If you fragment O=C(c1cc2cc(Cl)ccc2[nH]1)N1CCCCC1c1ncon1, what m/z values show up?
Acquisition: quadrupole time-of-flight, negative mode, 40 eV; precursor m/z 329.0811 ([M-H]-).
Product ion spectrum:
picco 69.010: 100 C2HN2O-, picco 150.012: 67 C8H5ClN-, picco 175.004: 2, picco 175.008: 5 C9H4ClN2-, picco 193.016: 12,
picco 193.021: 4, picco 259.057: 3, picco 259.066: 26 C14H12ClN2O-, picco 274.075: 7, picco 283.074: 3 C15H12ClN4-
CCS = 178.6
